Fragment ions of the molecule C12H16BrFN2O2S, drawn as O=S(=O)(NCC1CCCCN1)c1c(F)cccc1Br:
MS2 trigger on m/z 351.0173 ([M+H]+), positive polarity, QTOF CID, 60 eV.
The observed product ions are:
77.039 68
79.055 229
80.050 26
81.071 255 C6H9+
82.068 36
84.082 999 C5H10N+
94.022 122 C6H3F+
96.082 97 C6H10N+
98.097 539 C6H12N+
110.018 25
112.034 28
160.940 189
172.941 778 C6H3BrF+
188.936 267
200.947 75
236.904 59
